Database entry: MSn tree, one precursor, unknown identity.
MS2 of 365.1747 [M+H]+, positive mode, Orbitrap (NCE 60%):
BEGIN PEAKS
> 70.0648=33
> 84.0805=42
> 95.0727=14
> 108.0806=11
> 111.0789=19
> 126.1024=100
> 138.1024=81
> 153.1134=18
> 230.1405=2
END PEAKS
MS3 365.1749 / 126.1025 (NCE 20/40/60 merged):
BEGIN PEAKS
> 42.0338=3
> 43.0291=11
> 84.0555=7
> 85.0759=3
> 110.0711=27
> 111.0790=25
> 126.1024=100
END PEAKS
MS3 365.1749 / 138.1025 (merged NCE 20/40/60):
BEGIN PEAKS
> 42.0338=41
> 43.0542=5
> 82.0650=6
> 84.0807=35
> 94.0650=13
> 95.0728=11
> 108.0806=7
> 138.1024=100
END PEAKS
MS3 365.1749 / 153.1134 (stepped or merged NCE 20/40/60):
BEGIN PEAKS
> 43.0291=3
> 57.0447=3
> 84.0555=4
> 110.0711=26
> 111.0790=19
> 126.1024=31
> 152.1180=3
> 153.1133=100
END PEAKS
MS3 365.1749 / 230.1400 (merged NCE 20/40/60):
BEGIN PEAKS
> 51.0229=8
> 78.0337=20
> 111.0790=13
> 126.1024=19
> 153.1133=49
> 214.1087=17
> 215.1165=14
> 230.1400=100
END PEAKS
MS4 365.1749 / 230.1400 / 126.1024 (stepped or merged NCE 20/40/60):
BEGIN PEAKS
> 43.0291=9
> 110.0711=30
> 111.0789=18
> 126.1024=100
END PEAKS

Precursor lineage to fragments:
C16H25N6O2S+, minus C10H13N3O2S gives C6H12N3+
C16H25N6O2S+, minus C9H13N3O2S gives C7H12N3+
C16H25N6O2S+, minus C9H12N2O2S gives C7H13N4+
C16H25N6O2S+, minus C4H9NO2S gives C12H16N5+, minus C6H4N2 gives C6H12N3+
Candidate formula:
C16H24N6O2S
Proposed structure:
CC(C)c1nnc(CNc2ccc(S(=O)(=O)N3CCCC3)cn2)n1C
